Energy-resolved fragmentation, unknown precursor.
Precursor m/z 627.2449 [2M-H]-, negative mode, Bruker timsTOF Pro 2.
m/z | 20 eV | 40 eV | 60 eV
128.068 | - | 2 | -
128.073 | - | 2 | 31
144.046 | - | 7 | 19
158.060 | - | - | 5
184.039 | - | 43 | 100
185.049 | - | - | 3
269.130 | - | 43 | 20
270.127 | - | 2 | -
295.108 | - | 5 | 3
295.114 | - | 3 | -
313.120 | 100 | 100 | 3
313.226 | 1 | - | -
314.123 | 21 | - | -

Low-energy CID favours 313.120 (C17H17N2O4-), whereas high-energy CID favours 184.039 (C11H6NO2-).
Assign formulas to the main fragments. 313.120 C17H17N2O4-, 269.130 C16H17N2O2-, 184.039 C11H6NO2-, 144.046 C9H6NO-, 128.073 C6H10NO2-
Which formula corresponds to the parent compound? C17H18N2O4
What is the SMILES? O=C(O)C1CCCCN1C(=O)Cn1ccc(=O)c2ccccc21
What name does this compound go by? (2R)-1-[2-(4-oxo-1,4-dihydroquinolin-1-yl)acetyl]piperidine-2-carboxylic acid
